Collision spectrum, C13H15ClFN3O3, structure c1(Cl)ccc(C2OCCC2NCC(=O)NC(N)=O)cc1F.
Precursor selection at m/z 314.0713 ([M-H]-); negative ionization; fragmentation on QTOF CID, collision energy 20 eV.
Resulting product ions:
High:
314.071 [C13H14ClFN3O3-],271.066 [C12H13ClFN2O2-],254.038
Mid:
224.031,159.000 [C10H4Cl-],128.992 [C6H3ClF-],116.045 [C3H6N3O2-],111.056 [C5H7N2O-],73.040 [C2H5N2O-]
Low:
158.073,154.062 [C6H8N3O2-]
CCS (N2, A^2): 179.2
